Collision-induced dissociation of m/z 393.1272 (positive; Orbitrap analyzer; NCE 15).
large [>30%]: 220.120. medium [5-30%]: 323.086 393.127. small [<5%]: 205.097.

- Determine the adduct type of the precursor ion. [M+H]+
- Determine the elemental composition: C19H21FN2O4S
- Give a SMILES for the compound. Cc1cc(F)ccc1S(=O)(=O)Nc1ccc2c(c1)N(C)C(=O)C(C)(C)CO2
